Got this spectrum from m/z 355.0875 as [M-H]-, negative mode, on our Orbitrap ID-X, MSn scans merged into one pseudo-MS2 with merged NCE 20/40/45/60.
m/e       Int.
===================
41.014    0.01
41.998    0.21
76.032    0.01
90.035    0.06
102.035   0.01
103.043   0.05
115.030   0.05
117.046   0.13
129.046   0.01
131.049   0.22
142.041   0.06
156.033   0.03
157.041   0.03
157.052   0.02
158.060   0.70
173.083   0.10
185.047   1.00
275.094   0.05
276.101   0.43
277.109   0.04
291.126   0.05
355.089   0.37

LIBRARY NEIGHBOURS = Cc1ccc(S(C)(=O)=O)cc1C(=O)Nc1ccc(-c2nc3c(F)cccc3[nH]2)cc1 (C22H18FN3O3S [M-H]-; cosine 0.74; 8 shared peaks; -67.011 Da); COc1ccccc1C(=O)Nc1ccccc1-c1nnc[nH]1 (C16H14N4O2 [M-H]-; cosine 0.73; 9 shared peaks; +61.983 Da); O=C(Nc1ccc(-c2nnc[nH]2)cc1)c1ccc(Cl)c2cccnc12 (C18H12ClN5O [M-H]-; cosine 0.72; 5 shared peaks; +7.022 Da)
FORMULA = C17H16N4O3S
SMILES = CS(=O)(=O)Cc1ccc(C(=O)Nc2cccc(-c3ncn[nH]3)c2)cc1
